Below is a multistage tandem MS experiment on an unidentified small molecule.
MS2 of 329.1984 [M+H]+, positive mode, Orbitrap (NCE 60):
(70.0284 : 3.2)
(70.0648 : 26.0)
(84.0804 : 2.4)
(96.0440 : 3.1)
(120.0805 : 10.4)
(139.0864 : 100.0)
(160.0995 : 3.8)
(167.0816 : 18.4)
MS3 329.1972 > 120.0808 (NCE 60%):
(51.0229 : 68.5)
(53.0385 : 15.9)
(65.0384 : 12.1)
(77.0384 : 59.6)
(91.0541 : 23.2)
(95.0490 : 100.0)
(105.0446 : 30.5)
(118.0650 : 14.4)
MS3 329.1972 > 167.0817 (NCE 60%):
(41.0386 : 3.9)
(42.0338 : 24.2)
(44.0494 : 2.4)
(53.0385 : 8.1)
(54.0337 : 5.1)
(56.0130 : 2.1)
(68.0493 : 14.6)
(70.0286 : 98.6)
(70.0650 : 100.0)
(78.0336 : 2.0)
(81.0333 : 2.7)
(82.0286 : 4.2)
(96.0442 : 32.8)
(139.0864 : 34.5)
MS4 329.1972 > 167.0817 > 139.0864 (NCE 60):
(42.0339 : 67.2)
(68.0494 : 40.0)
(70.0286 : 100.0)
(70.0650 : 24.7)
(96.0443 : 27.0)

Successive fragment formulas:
C18H25N4O2+ -(C10H15N3O2)-> C8H10N+
C18H25N4O2+ -(C10H14N2)-> C8H11N2O2+ -(CO)-> C7H11N2O+
1. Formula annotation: C18H24N4O2
2. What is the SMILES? c1ccccc1N1CCN(CCN2C(=O)C3CCCN3C2=O)CC1
